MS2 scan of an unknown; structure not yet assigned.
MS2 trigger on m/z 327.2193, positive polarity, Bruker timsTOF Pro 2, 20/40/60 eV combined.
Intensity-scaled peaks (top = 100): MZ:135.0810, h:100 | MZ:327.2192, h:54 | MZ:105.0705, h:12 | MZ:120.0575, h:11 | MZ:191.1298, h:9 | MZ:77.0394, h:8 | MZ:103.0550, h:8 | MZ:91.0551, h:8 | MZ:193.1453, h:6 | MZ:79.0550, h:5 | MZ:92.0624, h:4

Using [M+H]+, the arithmetic 327.2193 - 1.0073 gives 326.2120 Da for M.
19 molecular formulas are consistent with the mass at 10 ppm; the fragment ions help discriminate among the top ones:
C16H27FN4O2 +0.7 ppm, 100%
C19H26N4O +4.2 ppm, 100%
C12H23FN10 +8.9 ppm, 100%
C19H26N4O and C12H23FN10 tie on the fragments. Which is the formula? C19H26N4O (+4.2 ppm, RDBE 9).
Assigned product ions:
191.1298 C10H15N4+, loss of C9H12O
135.0810 C9H11O+, loss of C10H16N4
120.0575 C6H6N3+, loss of C13H21NO
105.0705 C8H9+, loss of C11H18N4O
103.0550 C8H7+, loss of C11H20N4O
91.0551 C7H7+, loss of C12H20N4O; benzyl/tropylium
77.0394 C6H5+, loss of C13H22N4O; phenyl
Candidate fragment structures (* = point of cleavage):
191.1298 *N1CCCC(c2n[nH]c(C3CC3)n2)C1
135.0810 *Cc1ccc(C)c(OC)c1
120.0575 *C(*)c1n[nH]c(C2CC2)n1
105.0705 *Cc1ccc(C)c(*)c1
Answer: 3-(5-cyclopropyl-1H-1,2,4-triazol-3-yl)-1-[(3-methoxy-4-methylphenyl)methyl]piperidine; C19H26N4O; COc1cc(CN2CCCC(c3n[nH]c(C4CC4)n3)C2)ccc1C
